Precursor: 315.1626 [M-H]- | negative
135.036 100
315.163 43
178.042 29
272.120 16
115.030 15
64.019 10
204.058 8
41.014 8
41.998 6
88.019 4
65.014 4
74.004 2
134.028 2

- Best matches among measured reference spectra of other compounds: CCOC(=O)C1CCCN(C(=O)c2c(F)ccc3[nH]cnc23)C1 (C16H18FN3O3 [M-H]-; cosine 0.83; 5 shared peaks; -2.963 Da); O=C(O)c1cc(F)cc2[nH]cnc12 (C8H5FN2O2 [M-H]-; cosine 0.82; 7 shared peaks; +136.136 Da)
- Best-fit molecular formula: C17H21FN4O
- Formula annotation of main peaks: 272.120 C15H15FN3O-; 178.042 C8H5FN3O-; 135.036 C7H4FN2-; 115.030 C7H3N2-; 64.019 C4H2N-
- The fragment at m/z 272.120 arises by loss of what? C2H5N
- Functional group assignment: amide; tertiary amine; benzene ring; piperidine; pyrrolidine; imidazole; aryl fluoride
- Predicted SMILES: C(=O)(c1cc(F)cc2[nH]cnc12)N1CCCC12CCN(C)CC2
- Which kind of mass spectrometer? Orbitrap ID-X, MSn scans merged into one pseudo-MS2
- Which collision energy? NCE 20/40/45/60 merged
